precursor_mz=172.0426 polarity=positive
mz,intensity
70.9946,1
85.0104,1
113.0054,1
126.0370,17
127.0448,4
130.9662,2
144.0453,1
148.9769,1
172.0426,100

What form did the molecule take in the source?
[M+H]+
Possible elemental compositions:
C7H9NO2S (-0.4 ppm), C5H3F2N5 (-1.9 ppm)
State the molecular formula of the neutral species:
C7H9NO2S
Formula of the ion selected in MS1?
C7H10NO2S+
Annotated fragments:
127.0448 C6H9NS+; 126.0370 C6H8NS+
Compound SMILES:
Cc1nc(C)c(CC(=O)O)s1
Instrument:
Orbitrap ID-X
CE:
NCE 20%
